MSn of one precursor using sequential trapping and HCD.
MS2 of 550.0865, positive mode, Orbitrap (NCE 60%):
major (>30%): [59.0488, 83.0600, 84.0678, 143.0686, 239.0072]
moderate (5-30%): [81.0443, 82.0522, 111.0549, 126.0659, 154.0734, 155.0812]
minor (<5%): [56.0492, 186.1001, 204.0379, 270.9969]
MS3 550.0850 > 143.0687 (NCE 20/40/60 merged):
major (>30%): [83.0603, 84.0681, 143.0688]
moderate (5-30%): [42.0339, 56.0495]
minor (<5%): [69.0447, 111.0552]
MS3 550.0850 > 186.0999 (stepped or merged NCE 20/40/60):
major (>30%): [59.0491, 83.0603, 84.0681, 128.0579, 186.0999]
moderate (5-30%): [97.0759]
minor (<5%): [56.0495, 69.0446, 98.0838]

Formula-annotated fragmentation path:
C21H23ClF2N3O8S+ -(C16H14ClF2O6S)-> C5H9N3O2+
C21H23ClF2N3O8S+ -(C13H9ClF2NO5S)-> C8H14N2O3+
ADDUCT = [M+H]+
FORMULA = C21H22ClF2N3O8S
SMILES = COCCOC(=O)N1CCN(S(=O)(=O)c2cc(F)c(Oc3ccc(Cl)cc3)c(F)c2)C(C(=O)NO)C1
